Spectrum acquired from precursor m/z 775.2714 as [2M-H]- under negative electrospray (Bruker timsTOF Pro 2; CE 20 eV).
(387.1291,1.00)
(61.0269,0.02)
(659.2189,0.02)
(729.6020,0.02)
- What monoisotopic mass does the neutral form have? 388.1399
- Anyone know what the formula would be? C21H19F3N2O2
- Proper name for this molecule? N-methyl-1-oxo-N-{1-[2-(trifluoromethyl)phenyl]propan-2-yl}-1,2-dihydroisoquinoline-4-carboxamide
- SMILES: CC(Cc1ccccc1C(F)(F)F)N(C)C(=O)c1c[nH]c(=O)c2ccccc12
